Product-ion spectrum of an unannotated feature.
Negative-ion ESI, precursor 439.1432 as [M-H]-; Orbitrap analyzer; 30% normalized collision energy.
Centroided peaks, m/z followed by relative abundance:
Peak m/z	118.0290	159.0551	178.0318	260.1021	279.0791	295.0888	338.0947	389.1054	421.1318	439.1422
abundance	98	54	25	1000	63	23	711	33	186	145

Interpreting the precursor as [M-H]- gives M = 439.1432 + 1.0073, i.e. 440.1505 Da.
Mass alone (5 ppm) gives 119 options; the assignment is C22H24N4O4S, error -3.1 ppm, RDBE 13.
Fragment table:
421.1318 C22H21N4O3S-, loss of water (H2O)
389.1054 C21H17N4O2S-, loss of CH6O2
Assign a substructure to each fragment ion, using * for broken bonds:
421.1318 *c1ccccc1-c1cc(C(=O)Nc2sc3c(c2C(=O)NCCOC)CCCC3)[nH]n1
389.1054 *CCNC(=O)c1c(NC(=O)c2cc(-c3ccccc3*)n[nH]2)sc2c1CCCC2
The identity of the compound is COCCNC(=O)c1c(NC(=O)c2cc(-c3ccccc3O)n[nH]2)sc2c1CCCC2, formula C22H24N4O4S.
